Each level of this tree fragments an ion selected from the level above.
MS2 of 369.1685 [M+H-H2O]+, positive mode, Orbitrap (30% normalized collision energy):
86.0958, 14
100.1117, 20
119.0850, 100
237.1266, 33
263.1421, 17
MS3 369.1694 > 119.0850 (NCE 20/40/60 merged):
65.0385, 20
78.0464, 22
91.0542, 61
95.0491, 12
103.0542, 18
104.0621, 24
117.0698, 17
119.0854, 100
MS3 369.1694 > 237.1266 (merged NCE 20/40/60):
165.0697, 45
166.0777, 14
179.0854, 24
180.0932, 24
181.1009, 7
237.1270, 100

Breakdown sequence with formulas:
C22H25O5+ -(C13H14O5)-> C9H11+
C22H25O5+ -(C5H8O4)-> C17H17O+
1. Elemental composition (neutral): C22H26O6
2. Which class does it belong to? Organoheterocyclic compounds > Isocoumarans
3. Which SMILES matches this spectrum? O1C(CO)C(O)C(O)C(O)C12OCc1ccc(Cc3ccc(CC)cc3)cc12
4. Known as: Tofogliflozin
